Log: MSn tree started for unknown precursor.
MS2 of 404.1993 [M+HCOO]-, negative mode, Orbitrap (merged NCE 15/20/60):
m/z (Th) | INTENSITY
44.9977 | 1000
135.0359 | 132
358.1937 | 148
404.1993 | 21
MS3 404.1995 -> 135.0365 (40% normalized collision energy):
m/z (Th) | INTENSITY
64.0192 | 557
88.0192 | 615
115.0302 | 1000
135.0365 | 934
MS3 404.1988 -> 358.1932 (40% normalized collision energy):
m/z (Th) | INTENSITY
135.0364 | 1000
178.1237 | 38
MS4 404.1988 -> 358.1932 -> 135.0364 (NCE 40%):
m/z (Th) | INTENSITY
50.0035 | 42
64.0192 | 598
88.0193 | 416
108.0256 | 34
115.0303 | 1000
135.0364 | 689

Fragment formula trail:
C21H27FN3O4- -(C14H23NO4)-> C7H4FN2-
C21H27FN3O4- -(CH2O2)-> C20H25FN3O2- -(C13H21NO2)-> C7H4FN2-
Formula	C20H26FN3O2
Smiles	N(CC1CCCC1OC)C(=O)C1CCN(c2ccc(C#N)cc2F)CC1
